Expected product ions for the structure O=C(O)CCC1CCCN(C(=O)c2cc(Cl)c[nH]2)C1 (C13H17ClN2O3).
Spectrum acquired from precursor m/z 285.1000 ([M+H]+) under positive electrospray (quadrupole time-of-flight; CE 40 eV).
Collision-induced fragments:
* 81.0706 -> 4
* 95.0862 -> 10
* 96.0812 -> 100
* 99.9953 -> 7
* 112.1124 -> 4
* 127.9901 -> 45
* 140.1073 -> 82
* 158.1180 -> 12
